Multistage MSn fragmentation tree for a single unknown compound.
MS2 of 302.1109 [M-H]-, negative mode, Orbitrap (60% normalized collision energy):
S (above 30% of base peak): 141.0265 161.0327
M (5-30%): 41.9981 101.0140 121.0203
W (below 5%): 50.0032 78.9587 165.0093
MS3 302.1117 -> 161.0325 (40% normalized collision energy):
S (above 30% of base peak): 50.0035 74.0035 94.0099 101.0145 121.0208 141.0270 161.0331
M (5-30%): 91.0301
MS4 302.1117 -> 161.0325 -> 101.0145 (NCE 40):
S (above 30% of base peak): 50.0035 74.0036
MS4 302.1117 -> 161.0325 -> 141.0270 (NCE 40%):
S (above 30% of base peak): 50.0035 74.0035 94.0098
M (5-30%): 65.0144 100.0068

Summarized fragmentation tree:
C13H15F3N3O2- -(C7H11NO2)-> C6H4F3N2- -(F3H3)-> C6HN2-
C13H15F3N3O2- -(C7H11NO2)-> C6H4F3N2- -(FH)-> C6H3F2N2-
Molecular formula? C13H16F3N3O2
Which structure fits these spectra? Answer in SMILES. O=C(Nc1ccc(C(F)(F)F)nc1)NC1(CO)CCCC1
